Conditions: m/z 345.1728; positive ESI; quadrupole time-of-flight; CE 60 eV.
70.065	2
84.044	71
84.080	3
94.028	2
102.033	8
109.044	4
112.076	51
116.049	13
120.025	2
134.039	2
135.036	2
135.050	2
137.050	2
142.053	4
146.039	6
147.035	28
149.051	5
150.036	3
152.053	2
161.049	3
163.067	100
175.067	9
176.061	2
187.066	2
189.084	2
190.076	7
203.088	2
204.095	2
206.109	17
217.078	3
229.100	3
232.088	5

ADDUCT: [M+H]+
CANDIDATE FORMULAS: C12H27Cl2FN6 (-0.9 ppm), C18H21FN4O2 (+1.9 ppm), C13H21F5N4O (+5.7 ppm); 56 CHNOPSFCl formulas within 10 ppm
FORMULA: C18H21FN4O2
GROUPS: amide; lactam; aniline nitrogen; nitrile; benzene ring; piperazine; aryl fluoride
NAME: 4-[4-(1-ethyl-5-oxopyrrolidine-3-carbonyl)piperazin-1-yl]-3-fluorobenzonitrile
SMILES: CCN1CC(C(=O)N2CCN(c3ccc(C#N)cc3F)CC2)CC1=O
